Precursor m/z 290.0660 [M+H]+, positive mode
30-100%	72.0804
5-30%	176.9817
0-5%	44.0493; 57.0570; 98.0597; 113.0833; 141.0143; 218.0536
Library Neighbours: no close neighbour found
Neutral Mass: 289.0584
Candidate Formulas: C14H11NO6 (+0.3 ppm), C12H13F2NO3S (+1.0 ppm), C7H17ClN3O5P (-2.5 ppm), C7H14ClF2N5OS (+4.0 ppm), C13H6F3N5 (+4.1 ppm); 23 CHNOPSFCl formulas within 5 ppm
Formula: C12H13F2NO3S
Precursor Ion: C12H14F2NO3S+
Fragments: 176.9817 C6H3F2O2S+, 72.0804 C4H10N+
Smiles: CN(C(=O)CS(=O)(=O)c1cc(F)ccc1F)C1CC1
Instrument: Orbitrap ID-X
Collision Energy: NCE 30%
